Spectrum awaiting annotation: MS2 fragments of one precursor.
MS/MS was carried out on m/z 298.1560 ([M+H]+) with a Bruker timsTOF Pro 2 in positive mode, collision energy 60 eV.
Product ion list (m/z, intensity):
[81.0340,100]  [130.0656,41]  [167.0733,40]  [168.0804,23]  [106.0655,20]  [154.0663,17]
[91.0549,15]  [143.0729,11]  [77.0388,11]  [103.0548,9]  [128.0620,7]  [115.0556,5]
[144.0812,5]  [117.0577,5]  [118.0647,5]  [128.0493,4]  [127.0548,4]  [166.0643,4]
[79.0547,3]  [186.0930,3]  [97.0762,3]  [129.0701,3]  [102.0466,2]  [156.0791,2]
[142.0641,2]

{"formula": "C17H19N3O2", "smiles": "CN(CCC#N)C(=O)CN(Cc1ccco1)c1ccccc1", "name": "N-(2-cyanoethyl)-2-{[(furan-2-yl)methyl](phenyl)amino}-N-methylacetamide"}
